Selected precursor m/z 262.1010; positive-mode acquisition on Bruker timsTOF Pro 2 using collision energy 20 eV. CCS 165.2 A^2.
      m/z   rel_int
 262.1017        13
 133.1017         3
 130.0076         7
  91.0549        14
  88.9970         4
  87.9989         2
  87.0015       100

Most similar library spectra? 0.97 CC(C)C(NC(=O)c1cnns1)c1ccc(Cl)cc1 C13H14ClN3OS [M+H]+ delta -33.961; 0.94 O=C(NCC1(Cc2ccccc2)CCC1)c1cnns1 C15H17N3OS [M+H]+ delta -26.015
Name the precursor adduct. [M+H]+
Deduce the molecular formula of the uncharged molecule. C13H15N3OS
Q: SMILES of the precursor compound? CCCC(NC(=O)c1cnns1)c1ccccc1
